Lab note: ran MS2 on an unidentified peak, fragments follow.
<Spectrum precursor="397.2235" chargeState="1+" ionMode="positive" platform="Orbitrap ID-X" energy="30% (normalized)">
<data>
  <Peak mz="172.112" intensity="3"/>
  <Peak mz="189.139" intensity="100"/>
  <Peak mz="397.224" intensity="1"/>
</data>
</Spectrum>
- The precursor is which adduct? [M+H]+
- Write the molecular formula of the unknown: C22H28N4O3
- Proposed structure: C1CN(C(=O)C(C)N2CC(N)C(c3ccccc3)C2)CCN1C(=O)c1ccco1
